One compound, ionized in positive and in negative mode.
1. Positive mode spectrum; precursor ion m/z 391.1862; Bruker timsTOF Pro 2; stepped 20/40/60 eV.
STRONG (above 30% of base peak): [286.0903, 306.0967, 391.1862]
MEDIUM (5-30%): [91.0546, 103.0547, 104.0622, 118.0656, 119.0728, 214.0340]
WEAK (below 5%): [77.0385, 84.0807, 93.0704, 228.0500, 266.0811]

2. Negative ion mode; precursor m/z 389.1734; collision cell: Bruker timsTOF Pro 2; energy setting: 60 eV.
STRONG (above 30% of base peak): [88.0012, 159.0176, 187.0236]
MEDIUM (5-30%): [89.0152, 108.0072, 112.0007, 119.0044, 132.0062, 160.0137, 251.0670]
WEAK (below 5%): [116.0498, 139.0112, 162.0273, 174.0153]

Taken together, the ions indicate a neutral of 390.1789 from 391.1862 as [M+H]+, 390.1807 from 389.1734 as [M-H]-.
Question: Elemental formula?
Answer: C19H21F3N6
Question: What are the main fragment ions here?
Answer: from the [M+H]+ precursor, 306.0967 C14H11F3N5+; 286.0903 C14H10F2N5+; 214.0340 C7H3F3N5+; 118.0656 C8H8N+; 91.0546 C7H7+
Question: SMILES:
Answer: FC(F)(F)c1nnc2ccc(NCc3ccc(CN4CCCCC4)cc3)nn12
